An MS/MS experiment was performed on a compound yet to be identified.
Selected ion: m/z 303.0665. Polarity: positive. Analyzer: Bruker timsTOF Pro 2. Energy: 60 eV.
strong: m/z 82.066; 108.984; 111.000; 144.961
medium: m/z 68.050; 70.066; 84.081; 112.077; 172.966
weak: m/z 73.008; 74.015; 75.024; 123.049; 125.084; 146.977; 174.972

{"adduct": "[M+H]+", "neutral_mass": "302.0589", "precursor_ion": "C13H17Cl2N2O2+", "fragments": "144.961 C6H3Cl2+; 111.000 C6H4Cl+; 108.984 C6H2Cl+; 82.066 C5H8N+; 68.050 C4H6N+", "formula": "C13H16Cl2N2O2", "smiles": "C1CN(C(=O)COc2cc(Cl)ccc2Cl)CC1CN"}
